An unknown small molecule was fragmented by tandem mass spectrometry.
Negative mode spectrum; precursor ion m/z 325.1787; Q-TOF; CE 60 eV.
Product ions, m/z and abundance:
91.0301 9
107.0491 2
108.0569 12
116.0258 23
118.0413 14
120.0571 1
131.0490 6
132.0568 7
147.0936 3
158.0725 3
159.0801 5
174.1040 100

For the [M-H]- case the neutral comes to 325.1787 + 1.0073 = 326.1860 Da.
Mass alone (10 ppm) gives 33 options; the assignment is C17H22N6O, error +1.4 ppm, RDBE 10.
Here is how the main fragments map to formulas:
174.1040 C10H12N3-, loss of C7H9N3O
158.0725 C9H8N3-, loss of C8H13N3O
132.0568 C7H6N3-, loss of C10H15N3O
118.0413 C6H4N3-, loss of C11H17N3O
116.0258 C6H2N3-, loss of C11H19N3O
108.0569 C5H6N3-, loss of C12H15N3O
91.0301 C5H3N2-, loss of C12H18N4O
Pretty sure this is 6-tert-butyl-2-({[(2S,3S)-2-(1H-1,2,4-triazol-5-yl)oxolan-3-yl]methyl}amino)pyridine-3-carbonitrile, C17H22N6O, SMILES CC(C)(C)c1ccc(C#N)c(NCC2CCOC2c2ncn[nH]2)n1.
